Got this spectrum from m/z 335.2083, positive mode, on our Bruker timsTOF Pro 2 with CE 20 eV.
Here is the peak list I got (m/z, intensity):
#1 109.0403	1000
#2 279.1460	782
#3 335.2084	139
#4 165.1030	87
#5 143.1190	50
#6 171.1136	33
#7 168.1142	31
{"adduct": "[M+H]+", "formula": "C17H26N4O3", "smiles": "CCCN(C(=O)c1cn(C(C)(C)C)nc1C)C1CC(=O)N(C)C1=O"}
